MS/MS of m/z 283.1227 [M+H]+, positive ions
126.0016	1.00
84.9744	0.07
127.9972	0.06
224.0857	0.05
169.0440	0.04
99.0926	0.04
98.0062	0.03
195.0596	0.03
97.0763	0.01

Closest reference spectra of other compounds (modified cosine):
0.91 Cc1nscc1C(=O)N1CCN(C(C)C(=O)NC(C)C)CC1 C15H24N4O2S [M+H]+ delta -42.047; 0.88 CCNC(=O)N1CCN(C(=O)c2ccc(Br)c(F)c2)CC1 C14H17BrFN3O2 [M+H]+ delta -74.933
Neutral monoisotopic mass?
282.1150
Which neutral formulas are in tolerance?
C12H18N4O2S (+1.3 ppm), C7H19ClN8S (+4.4 ppm), C9H16F6N2O (-4.5 ppm), C12H15FN4O3 (+9.2 ppm); 25 CHNOPSFCl formulas within 10 ppm
From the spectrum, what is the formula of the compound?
C12H18N4O2S
Which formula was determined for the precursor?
C12H19N4O2S+
Fragment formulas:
224.0857 C10H14N3OS+, 169.0440 C7H9N2OS+, 126.0016 C5H4NOS+
Best-matching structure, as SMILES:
N1(C(=O)c2csnc2C)CCN(CC(=O)NC)CC1
MS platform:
Bruker timsTOF Pro 2
Which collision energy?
40 eV
Collision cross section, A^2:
169.6
